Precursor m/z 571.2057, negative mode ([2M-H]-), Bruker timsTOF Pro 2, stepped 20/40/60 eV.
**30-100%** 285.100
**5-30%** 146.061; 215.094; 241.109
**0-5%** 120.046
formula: C14H14N4O3
smiles: Cc1nnc2n1CCN(C(=O)c1cccc(C(=O)O)c1)C2
